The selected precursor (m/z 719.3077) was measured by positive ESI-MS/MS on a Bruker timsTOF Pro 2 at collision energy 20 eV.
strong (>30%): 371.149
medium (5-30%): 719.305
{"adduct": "[2M+Na]+", "formula": "C20H20N4O2"}
